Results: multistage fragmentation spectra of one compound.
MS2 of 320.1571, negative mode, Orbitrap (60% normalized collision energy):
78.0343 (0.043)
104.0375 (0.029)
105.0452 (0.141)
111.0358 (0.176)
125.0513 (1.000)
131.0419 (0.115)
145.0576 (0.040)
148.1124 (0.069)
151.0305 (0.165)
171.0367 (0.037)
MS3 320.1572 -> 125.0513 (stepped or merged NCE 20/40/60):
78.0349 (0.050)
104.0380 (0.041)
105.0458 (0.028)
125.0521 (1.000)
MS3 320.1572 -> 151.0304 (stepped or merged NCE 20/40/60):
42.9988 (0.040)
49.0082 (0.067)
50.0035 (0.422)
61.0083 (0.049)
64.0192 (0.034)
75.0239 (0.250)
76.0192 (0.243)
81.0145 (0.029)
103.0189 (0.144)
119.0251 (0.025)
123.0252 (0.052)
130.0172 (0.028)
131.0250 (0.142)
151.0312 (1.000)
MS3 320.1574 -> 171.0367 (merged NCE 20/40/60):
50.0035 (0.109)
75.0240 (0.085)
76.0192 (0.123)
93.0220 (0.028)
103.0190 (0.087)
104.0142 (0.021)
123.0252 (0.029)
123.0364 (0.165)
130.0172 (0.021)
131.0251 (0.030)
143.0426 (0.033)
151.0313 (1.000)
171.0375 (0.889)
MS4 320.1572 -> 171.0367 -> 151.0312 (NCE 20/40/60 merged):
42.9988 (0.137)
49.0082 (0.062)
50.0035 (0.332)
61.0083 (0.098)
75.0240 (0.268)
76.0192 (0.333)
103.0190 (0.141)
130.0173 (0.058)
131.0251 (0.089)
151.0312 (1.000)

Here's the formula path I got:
C17H20F2N3O- -(C11H14FNO)-> C6H6FN2-
Question: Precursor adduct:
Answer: [M-H]-
Question: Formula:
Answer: C17H21F2N3O
Question: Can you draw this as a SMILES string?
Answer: CCC(C)c1ccc(NC(=O)Cn2nc(C(F)F)cc2C)cc1
